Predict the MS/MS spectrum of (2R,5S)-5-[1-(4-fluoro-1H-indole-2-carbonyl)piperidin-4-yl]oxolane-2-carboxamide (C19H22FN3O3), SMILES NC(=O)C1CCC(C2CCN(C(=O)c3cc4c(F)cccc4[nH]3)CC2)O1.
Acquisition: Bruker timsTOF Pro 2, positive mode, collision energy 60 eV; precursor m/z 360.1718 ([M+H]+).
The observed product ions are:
77.039 : 0.062 = C6H5+
79.055 : 0.103 = C6H7+
81.070 : 0.071 = C6H9+
86.061 : 0.055 = C4H8NO+
91.055 : 0.205 = C7H7+
93.070 : 0.075 = C7H9+
107.030 : 0.880
107.086 : 0.148
109.102 : 0.254 = C8H13+
110.097 : 0.307 = C7H12N+
119.086 : 0.061 = C9H11+
134.040 : 0.818 = C8H5FN+
135.081 : 0.054 = C9H11O+
136.113 : 0.093 = C9H14N+
148.056 : 0.058
152.107 : 0.129 = C9H14NO+
154.123 : 0.916 = C9H16NO+
162.035 : 1.000 = C9H5FNO+
182.118 : 0.066 = C10H16NO2+
199.145 : 0.193 = C10H19N2O2+
